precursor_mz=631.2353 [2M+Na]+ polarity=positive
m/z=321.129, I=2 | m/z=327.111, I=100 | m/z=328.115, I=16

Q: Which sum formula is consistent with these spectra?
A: C16H17FN2O3
Q: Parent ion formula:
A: C32H34F2N4NaO6+
Q: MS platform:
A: Bruker timsTOF Pro 2
Q: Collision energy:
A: 40 eV
Q: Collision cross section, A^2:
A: 238.2
